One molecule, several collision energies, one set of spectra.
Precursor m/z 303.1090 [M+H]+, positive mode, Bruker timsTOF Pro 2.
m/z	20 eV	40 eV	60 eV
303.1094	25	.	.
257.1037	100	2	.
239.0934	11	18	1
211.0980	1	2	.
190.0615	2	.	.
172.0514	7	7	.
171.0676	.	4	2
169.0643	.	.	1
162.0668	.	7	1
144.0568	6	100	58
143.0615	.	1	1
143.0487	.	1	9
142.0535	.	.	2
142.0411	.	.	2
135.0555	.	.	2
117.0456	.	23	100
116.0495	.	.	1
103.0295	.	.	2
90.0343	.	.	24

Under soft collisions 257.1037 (C13H13N4O2+) leads; under hard collisions 117.0456 (C7H5N2+) leads.
Major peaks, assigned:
257.1037 C13H13N4O2+, 239.0934 C13H11N4O+, 144.0568 C8H6N3+, 117.0456 C7H5N2+, 90.0343 C6H4N+
What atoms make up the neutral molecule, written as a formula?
C14H14N4O4
Annotated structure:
O=C(NC1CCOC1C(=O)O)c1cccc(-n2cccn2)n1
